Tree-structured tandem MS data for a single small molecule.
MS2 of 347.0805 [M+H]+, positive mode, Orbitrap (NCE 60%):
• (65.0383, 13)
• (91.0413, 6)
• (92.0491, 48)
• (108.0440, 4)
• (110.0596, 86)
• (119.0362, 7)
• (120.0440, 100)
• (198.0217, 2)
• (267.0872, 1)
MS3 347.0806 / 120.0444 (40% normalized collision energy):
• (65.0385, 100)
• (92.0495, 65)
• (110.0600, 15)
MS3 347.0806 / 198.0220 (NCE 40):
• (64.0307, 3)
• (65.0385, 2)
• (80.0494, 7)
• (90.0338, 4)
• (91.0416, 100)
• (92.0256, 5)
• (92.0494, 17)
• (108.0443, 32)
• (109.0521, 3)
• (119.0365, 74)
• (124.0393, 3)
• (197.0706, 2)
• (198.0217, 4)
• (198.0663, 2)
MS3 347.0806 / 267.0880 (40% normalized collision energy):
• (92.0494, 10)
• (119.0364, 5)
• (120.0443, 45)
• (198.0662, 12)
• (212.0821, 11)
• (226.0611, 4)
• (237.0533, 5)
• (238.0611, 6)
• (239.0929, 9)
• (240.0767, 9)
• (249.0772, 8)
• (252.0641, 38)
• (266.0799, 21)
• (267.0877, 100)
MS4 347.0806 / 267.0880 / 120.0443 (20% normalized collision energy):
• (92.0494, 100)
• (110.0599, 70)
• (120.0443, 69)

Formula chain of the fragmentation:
C15H15N4O4S+, minus C8H9N3O3S gives C7H6NO+
C15H15N4O4S+, minus C7H7N3O gives C8H8NO3S+
C15H15N4O4S+, minus CH4O2S gives C14H11N4O2+, minus C7H5N3O gives C7H6NO+
What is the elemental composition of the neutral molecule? C15H14N4O4S. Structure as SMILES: Cc1noc2ncc(NC(=O)c3cccc(NS(C)(=O)=O)c3)cc12.
